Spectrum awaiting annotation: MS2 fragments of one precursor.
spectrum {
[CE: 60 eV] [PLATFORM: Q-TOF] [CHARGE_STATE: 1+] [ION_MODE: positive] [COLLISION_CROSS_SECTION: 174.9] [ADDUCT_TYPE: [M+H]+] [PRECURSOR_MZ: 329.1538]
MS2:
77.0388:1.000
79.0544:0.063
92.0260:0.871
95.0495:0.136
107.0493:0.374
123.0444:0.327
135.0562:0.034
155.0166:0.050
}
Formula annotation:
C15H24N2O4S
What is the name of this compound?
(2S)-N-ethyl-2-(4-methoxybenzenesulfonamido)-N,3-dimethylbutanamide
Structure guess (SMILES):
CCN(C)C(=O)C(NS(=O)(=O)c1ccc(OC)cc1)C(C)C
